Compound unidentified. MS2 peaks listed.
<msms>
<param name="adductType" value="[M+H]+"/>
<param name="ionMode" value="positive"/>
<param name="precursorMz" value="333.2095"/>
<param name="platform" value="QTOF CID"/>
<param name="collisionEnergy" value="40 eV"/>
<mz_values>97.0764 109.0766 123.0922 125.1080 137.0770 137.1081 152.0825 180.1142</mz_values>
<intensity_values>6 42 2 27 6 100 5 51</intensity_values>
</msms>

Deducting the [M+H]+ adduct from the precursor gives 333.2095 - 1.0073 = 332.2022 Da.
Candidates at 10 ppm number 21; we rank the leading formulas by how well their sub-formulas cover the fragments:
C15H26F2N4O2 -0.5 ppm, 100%
C18H25FN4O +3.0 ppm, 100%
C15H29FN4OS -7.2 ppm, 100%
C10H24N10O3 -3.2 ppm, 97%
C13H28N6O2S +8.4 ppm, 97%
While C18H25FN4O and C15H26F2N4O2 explain an equal share of the peaks, the assignment goes to C18H25FN4O (+3.0 ppm, RDBE 8).
Fragment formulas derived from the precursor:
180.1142 C9H14N3O+, loss of C9H12FN
152.0825 C7H10N3O+, loss of C11H16FN
137.0770 C9H10F+, loss of C9H16N4O
125.1080 C7H13N2+, loss of C11H13FN2O
97.0764 C5H9N2+, loss of C13H17FN2O
Likely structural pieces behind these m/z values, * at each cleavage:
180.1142 *C(=O)NCc1c(C)nn(CC)c1C
152.0825 *C(=O)NCc1c(C)nn(*)c1C
137.0770 *C(C)c1ccc(F)c(C)c1
125.1080 *c1c(C)nn(CC)c1C
The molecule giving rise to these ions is CCn1nc(C)c(CNC(=O)NC(C)c2ccc(F)c(C)c2)c1C (C18H25FN4O).
